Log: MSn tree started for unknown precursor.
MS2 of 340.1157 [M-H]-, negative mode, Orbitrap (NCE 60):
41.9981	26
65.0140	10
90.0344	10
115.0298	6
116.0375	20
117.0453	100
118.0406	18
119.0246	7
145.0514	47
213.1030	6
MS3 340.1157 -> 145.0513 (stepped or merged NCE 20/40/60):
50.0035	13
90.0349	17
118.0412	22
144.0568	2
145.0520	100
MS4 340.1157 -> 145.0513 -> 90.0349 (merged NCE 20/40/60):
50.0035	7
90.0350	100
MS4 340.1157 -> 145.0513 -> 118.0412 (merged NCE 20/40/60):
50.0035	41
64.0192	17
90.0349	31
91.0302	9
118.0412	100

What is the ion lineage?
C15H14N7O3- -(C8H9N3O3)-> C7H5N4- -(CHN3)-> C6H4N-
C15H14N7O3- -(C8H9N3O3)-> C7H5N4- -(CHN)-> C6H4N3-
FORMULA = C15H15N7O3
SMILES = Cn1cc(C(=O)NCCn2cc(-c3ccc(C(=O)O)cn3)nn2)cn1
